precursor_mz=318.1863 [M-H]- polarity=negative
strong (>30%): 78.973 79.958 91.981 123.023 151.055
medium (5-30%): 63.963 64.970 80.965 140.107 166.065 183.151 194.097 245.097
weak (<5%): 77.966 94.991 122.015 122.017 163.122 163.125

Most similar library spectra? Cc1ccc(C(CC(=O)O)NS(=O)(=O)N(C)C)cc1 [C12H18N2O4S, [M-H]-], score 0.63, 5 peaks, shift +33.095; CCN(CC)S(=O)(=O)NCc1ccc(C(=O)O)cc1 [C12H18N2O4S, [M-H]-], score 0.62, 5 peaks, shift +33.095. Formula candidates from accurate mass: C14H29N3O3S (+1.9 ppm), C19H26FNO2 (-3.7 ppm), C17H25F4N (+4.0 ppm), C16H30ClNO3 (+6.8 ppm), C16H27F2NO3 (-7.3 ppm); 14 CHNOPSFCl formulas within 10 ppm. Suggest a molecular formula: C14H29N3O3S. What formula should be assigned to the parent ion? C14H28N3O3S-. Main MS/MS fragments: 151.055 C4H11N2O2S-; 123.023 C2H7N2O2S-; 79.958 O3S-. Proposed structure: CCN(CC)S(=O)(=O)NCCNC(=O)CC1CCCCC1. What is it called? 2-cyclohexyl-N-{2-[(diethylsulfamoyl)amino]ethyl}acetamide. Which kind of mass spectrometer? Bruker timsTOF Pro 2. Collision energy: 40 eV. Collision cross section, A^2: 179.3.
